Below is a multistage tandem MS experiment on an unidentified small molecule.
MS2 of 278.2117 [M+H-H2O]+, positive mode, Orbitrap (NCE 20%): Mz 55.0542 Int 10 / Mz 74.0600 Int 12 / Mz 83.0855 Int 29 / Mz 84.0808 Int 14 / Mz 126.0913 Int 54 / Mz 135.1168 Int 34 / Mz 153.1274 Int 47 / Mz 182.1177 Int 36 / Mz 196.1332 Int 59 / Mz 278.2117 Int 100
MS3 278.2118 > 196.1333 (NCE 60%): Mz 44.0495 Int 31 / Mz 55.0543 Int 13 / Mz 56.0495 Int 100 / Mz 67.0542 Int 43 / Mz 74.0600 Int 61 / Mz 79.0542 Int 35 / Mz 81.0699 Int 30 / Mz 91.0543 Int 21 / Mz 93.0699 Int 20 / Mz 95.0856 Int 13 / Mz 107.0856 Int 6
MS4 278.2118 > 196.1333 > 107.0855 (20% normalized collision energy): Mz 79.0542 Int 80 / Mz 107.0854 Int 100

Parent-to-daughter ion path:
C17H28NO2+ -(C6H10)-> C11H18NO2+ -(C3H7NO2)-> C8H11+
Formula	C17H29NO3
Smiles	C12(CCCCC1)CC(NC(=O)CC(C)(O)C1CC1)CCO2
